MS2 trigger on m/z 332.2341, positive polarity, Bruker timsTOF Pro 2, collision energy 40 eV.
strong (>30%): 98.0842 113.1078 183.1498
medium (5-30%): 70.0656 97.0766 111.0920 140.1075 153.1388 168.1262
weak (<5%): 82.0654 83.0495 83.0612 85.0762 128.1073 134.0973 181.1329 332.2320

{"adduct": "[M+H]+", "formula": "C19H29N3O2", "groups": "amide, tertiary amine, benzene ring, piperazine", "smiles": "Cc1cccc(C)c1NC(=O)CN1CCN(CC2CCOC2)CC1"}
